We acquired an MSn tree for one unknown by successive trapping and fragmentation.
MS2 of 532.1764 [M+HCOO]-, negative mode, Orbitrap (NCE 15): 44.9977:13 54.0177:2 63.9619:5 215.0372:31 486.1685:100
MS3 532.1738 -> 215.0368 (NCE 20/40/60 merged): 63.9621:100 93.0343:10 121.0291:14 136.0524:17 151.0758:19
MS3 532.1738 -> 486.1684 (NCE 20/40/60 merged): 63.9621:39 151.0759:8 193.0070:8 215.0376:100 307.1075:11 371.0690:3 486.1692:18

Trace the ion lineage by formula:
C25H30N3O8S- -(CH2O2)-> C24H28N3O6S-
Question: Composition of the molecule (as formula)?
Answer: C24H29N3O6S
Question: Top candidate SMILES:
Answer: COc1cc(CS(=O)(=O)c2nc3ccccc3n2CC(=O)N2CC(C)OC(C)C2)cc(OC)c1
